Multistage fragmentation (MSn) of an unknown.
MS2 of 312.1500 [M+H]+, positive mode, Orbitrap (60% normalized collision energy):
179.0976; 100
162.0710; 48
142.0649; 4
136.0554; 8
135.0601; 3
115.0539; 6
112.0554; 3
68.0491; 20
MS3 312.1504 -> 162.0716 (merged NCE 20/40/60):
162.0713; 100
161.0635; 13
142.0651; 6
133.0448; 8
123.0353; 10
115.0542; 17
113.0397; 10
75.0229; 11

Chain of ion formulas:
C18H19FN3O+ -(C8H10N2O)-> C10H9FN+
What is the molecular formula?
C18H18FN3O
SMILES:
Cc1cccc(NC(=O)N(C2=NCCC2)c2cccc(F)c2)c1
